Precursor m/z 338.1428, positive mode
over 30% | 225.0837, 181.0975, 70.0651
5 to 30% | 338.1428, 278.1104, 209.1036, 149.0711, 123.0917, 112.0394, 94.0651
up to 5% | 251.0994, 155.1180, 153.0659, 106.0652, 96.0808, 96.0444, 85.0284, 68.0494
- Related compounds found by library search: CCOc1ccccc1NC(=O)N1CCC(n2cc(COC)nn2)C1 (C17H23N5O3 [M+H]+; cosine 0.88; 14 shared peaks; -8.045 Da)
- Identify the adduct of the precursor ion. [M+H]+
- Formulas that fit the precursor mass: C10H20F5N5S (-1.3 ppm), C15H17F2N5O2 (+1.5 ppm), C10H18ClF2N9 (+4.0 ppm); 21 CHNOPSFCl formulas within 5 ppm
- Formula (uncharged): C15H17F2N5O2
- Which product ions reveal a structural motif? 70.0651 = pyrrolinium (proline/pyrrolidine immonium)
- Unsaturation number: 9
- What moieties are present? methoxy; urea; benzene ring; pyrrolidine; aryl fluoride
- Can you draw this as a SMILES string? COCc1cn(C2CCN(C(=O)Nc3c(F)cccc3F)C2)nn1
- MS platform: Orbitrap ID-X
- Which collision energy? NCE 15
